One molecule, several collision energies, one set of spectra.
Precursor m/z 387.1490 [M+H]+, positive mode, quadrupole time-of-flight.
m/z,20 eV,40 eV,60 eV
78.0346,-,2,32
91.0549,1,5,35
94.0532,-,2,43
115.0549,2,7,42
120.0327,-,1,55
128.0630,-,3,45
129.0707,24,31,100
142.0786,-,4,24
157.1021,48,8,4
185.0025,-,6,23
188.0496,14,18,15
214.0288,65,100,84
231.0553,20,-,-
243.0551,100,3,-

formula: C19H22N4O3S
smiles: CNS(=O)(=O)c1ccc(NC(=O)N2CC3(CCC3)C2c2ccccc2)nc1
